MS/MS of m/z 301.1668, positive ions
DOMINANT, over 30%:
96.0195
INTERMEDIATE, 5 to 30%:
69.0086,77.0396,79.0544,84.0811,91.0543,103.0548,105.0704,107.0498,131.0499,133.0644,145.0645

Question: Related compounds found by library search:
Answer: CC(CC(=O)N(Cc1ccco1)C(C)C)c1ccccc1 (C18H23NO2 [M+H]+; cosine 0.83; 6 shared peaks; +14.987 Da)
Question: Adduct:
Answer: [M+H]+
Question: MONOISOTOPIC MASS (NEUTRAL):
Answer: 300.1586
Question: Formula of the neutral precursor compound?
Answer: C16H20N4O2
Question: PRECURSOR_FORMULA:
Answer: C16H21N4O2+
Question: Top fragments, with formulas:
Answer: 133.0644 C9H9O+, 107.0498 C7H7O+, 105.0704 C8H9+, 96.0195 C3H2N3O+, 91.0543 C7H7+
Question: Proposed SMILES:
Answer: c1cccc(OCC)c1C1CCN(C(=O)c2c[nH]nn2)CC1
Question: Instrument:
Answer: Bruker timsTOF Pro 2
Question: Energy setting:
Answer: 60 eV
Question: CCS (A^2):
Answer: 174.3
